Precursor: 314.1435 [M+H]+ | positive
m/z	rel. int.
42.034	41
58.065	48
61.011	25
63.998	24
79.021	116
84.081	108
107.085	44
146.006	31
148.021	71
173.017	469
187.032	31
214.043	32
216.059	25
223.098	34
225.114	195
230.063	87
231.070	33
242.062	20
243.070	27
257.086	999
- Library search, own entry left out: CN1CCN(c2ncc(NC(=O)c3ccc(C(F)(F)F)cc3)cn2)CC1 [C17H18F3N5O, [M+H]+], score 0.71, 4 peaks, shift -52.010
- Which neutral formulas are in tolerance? C10H18F3N5O3 (+0.2 ppm), C16H19N5S (+0.3 ppm), C8H23N7O2S2 (+2.4 ppm), C11H23NO9 (-3.4 ppm), C13H26ClFNO2P (-3.7 ppm); 15 CHNOPSFCl formulas within 5 ppm
- Elemental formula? C16H19N5S
- Determine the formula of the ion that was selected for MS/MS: C16H20N5S+
- Fragment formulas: 257.086 C13H13N4S+; 225.114 C13H13N4+; 173.017 C9H5N2S+
- Rings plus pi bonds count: 10
- Structural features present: tertiary amine, aniline nitrogen, benzene ring, piperazine, pyrimidine
- Putative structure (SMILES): Cc1nc(N2CCN(C)CC2)nc2c1Nc1ccccc1S2
- Instrument: Orbitrap ID-X
- Collision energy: NCE 60
